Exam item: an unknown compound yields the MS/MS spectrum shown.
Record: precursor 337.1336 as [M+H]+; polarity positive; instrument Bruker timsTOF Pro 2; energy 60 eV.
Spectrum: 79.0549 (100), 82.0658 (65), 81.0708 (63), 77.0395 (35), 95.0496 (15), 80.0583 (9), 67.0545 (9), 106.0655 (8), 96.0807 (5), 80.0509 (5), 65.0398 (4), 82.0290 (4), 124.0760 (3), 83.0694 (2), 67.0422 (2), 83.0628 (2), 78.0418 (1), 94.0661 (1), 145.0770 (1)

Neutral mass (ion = [M+H]+): 337.1336 - 1.0073 = 336.1263 Da.
Formula: C15H20N4O3S, +2.1 ppm, RDBE 8 (one of 65 candidates at 10 ppm).
Fragment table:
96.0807 C6H10N+, loss of C9H11N3O3S
82.0658 C5H8N+, loss of C10H13N3O3S
81.0708 C6H9+, loss of C9H12N4O3S
80.0509 C5H6N+, loss of C10H15N3O3S
79.0549 C6H7+, loss of C9H14N4O3S
77.0395 C6H5+, loss of C9H16N4O3S; phenyl
67.0545 C5H7+, loss of C10H14N4O3S
65.0398 C5H5+, loss of C10H16N4O3S
Substructure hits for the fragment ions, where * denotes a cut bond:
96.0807 *CC1CCN(*)CC1
82.0658 *C1CCN(*)CC1
80.0509 *C1CCN(*)CC1
79.0549 *c1ccc(*)cc1
Our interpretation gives {1-[3-(4-methylphenyl)-1,2,4-oxadiazol-5-yl]piperidin-4-yl}methanesulfonamide (C15H20N4O3S): Cc1ccc(-c2noc(N3CCC(CS(N)(=O)=O)CC3)n2)cc1
